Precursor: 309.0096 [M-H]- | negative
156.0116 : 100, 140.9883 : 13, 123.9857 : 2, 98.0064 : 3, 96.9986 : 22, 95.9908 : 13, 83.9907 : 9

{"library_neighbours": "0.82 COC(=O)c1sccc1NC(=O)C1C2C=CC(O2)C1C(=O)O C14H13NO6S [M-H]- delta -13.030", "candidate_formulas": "C9H10O12 (-1.1 ppm), C16H7ClF4 (-1.2 ppm), C13H11ClN2O3S (-3.3 ppm); 45 CHNOPSFCl formulas within 5 ppm", "formula": "C13H11ClN2O3S", "precursor_ion": "C13H10ClN2O3S-", "smiles": "COC(=O)c1sccc1NC(=O)Nc1ccc(Cl)cc1", "instrument": "Orbitrap ID-X", "collision_energy": "merged NCE 15/20/60"}
